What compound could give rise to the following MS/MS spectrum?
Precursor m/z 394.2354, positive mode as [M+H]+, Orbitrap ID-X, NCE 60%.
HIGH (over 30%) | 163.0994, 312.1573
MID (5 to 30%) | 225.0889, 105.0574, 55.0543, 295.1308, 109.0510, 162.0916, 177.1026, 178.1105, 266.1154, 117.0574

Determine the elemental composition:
C21H27N7O
Q: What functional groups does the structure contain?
aniline nitrogen, benzene ring, morpholine, imidazole, pyrimidine
What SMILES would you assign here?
c1nc2nc(Nc3ccc(N4CCOCC4)cc3)nc(NC3CCCCC3)c2[nH]1
So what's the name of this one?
Reversine
